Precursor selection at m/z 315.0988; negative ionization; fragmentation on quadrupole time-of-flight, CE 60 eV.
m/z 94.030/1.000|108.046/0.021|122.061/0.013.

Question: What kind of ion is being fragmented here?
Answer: [M-H]-
Question: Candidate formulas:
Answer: C16H16N2O5 (+0.5 ppm), C17H20N2S2 (-2.3 ppm), C13H23ClF2O2S (-4.6 ppm), C11H25ClN2O2S2 (+4.7 ppm); 59 CHNOPSFCl formulas within 10 ppm
Question: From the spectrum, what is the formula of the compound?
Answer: C16H16N2O5
Question: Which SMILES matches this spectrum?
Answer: C1CC(C(=O)O)N(C(=O)c2ccc(Cn3ccccc3=O)o2)C1
